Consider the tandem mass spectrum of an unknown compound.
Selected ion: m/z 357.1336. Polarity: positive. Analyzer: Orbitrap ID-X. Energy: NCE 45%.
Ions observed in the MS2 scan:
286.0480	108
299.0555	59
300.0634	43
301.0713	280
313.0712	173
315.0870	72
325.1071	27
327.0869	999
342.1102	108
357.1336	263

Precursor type [M+H]+; M(neutral) = 357.1336 - 1.0073 = 356.1263 Da.
42 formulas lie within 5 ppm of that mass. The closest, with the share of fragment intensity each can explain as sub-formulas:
C20H20O6 +0.9 ppm, 100%
C12H21F5O6 +1.4 ppm, 100%
C18H22F2O3S +1.5 ppm, 100%
Rather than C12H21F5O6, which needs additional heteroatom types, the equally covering C20H20O6 is selected (+0.9 ppm, RDBE 11).
Assigned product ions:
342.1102 C19H18O6+, loss of a methyl radical (CH3)
327.0869 C18H15O6+, loss of C2H6
315.0870 C17H15O6+, loss of C3H6
313.0712 C17H13O6+, loss of C3H8
301.0713 C16H13O6+, loss of C4H8
300.0634 C16H12O6+, loss of C4H9
299.0555 C16H11O6+, loss of C4H10
286.0480 C15H10O6+, loss of C5H11
Compound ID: (+/-)-Deoxyherqueinone; molecular formula C20H20O6; SMILES COC1=C(O)c2c(O)c3c(c4c(C)cc(O)c(c24)C1=O)OC(C)C3(C)C
Can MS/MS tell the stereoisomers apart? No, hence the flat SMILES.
